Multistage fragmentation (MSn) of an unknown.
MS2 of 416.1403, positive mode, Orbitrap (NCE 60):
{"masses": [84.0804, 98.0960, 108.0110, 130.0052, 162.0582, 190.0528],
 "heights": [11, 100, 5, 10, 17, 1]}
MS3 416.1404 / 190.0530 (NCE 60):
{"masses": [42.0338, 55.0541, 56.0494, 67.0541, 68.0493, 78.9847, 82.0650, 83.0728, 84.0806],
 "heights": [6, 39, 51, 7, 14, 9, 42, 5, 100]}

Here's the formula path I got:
C18H27ClN3O4S+, minus C11H15ClN2O gives C7H12NO3S+
ADDUCT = [M+H]+
FORMULA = C18H26ClN3O4S
SMILES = CS(=O)(=O)N1CCC(C(=O)N2CCC(COc3ccncc3Cl)CC2)CC1
